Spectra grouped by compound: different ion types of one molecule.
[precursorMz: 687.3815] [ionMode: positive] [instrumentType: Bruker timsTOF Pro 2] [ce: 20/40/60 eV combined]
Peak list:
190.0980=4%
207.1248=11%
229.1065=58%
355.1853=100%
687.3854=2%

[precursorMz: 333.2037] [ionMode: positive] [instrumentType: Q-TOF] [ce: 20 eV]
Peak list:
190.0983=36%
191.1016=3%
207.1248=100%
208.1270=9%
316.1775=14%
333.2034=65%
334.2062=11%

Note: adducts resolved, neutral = 332.1961 from 687.3815 as [2M+Na]+; 332.1964 from 333.2037 as [M+H]+.
Molecular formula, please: C16H24N6O2. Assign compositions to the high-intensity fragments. from the [M+H]+ precursor, 316.1775 C16H22N5O2+; 207.1248 C10H15N4O+; 190.0983 C10H12N3O+. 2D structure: CC(C)(C)c1nc(CN2CCCC(c3cc(C(N)=O)[nH]n3)C2)no1.
